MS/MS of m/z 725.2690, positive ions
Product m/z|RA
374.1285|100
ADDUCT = [2M+Na]+
NEUTRAL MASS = 351.1394
FORMULA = C17H19F2N3O3
FRAGMENTS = 374.1285 C17H19F2N3NaO3+
RDBE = 9
INSTRUMENT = Bruker timsTOF Pro 2
COLLISION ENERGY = 40 eV
CCS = 254.3
